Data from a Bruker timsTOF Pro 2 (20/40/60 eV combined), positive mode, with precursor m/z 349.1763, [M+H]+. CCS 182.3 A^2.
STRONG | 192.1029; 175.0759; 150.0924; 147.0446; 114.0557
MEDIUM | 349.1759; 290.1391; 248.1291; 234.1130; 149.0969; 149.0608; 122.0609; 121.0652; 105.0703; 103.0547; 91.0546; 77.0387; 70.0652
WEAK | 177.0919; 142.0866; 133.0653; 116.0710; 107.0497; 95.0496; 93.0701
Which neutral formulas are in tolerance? C9H26FN6O5P (+1.1 ppm), C18H24N2O5 (+1.4 ppm), C16H29FN2OS2 (-4.3 ppm), C17H25N4O2P (-7.1 ppm); 55 CHNOPSFCl formulas within 10 ppm
Which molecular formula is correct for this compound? C18H24N2O5
Peak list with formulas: 248.1291 C14H18NO3+, 234.1130 C13H16NO3+, 192.1029 C11H14NO2+, 175.0759 C11H11O2+, 150.0924 C9H12NO+, 149.0969 C10H13O+, 147.0446 C9H7O2+, 114.0557 C5H8NO2+
Known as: 1-[3-acetamido-3-(2-ethoxyphenyl)propanoyl]pyrrolidine-2-carboxylic acid
Tentative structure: c1cccc(C(CC(=O)N2CCCC2C(=O)O)NC(C)=O)c1OCC
